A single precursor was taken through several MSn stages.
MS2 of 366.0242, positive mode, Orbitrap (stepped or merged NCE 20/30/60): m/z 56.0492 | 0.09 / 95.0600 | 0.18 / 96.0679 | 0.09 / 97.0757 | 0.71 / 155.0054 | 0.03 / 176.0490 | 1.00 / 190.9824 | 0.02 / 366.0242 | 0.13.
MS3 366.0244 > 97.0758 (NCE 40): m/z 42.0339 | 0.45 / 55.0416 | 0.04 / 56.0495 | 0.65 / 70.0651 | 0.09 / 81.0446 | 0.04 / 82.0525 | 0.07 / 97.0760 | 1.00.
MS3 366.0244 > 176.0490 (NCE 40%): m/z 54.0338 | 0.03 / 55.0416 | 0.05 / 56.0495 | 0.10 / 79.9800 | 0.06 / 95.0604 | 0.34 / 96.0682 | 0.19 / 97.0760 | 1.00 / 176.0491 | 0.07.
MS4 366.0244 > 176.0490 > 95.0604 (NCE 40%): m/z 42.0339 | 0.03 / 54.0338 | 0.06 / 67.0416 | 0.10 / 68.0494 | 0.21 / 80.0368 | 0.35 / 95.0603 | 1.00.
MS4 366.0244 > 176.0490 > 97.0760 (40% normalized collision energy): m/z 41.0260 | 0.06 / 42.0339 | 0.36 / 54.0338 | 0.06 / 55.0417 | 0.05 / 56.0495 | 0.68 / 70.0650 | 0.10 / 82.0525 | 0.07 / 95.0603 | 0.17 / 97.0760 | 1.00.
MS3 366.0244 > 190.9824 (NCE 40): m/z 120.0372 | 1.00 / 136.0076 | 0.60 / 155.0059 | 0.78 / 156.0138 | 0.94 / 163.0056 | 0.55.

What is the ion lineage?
C13H15Cl2FN3O2S+ -(C8H6Cl2FNO2S)-> C5H9N2+
C13H15Cl2FN3O2S+ -(C8H5Cl2F)-> C5H10N3O2S+ -(H3NO2S)-> C5H7N2+
C13H15Cl2FN3O2S+ -(C8H5Cl2F)-> C5H10N3O2S+ -(HNO2S)-> C5H9N2+
C13H15Cl2FN3O2S+ -(C5H9N3O2S)-> C8H6Cl2F+
1. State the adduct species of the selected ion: [M+H]+
2. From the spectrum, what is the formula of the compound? C13H14Cl2FN3O2S
3. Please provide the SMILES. Cc1cnn(C)c1S(=O)(=O)NC(C)c1cc(F)c(Cl)cc1Cl
